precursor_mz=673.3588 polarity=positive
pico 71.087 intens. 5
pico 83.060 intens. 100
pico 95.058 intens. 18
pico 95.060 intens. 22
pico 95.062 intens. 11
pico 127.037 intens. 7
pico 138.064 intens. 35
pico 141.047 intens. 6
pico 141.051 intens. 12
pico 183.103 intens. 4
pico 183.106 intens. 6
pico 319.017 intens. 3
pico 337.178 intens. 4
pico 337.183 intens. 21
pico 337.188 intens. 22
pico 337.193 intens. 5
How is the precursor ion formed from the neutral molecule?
[2M+H]+
Proposed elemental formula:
C17H22F2N4O
Interpreted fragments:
337.183 C17H23F2N4O+, 95.060 C5H7N2+, 83.060 C4H7N2+, 71.087 C5H11+
Enter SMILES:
Cn1cc(CNC(=O)NC(c2ccc(F)cc2F)C(C)(C)C)cn1
Instrument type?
Bruker timsTOF Pro 2
CE:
60 eV
CCS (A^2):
254.0
